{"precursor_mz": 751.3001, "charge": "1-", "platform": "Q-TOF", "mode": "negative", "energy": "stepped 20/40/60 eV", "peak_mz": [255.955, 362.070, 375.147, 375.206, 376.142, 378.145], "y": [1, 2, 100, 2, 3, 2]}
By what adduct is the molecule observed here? [2M-H]-
Theoretical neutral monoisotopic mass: 376.1535
MolecularFormula: C21H20N4O3
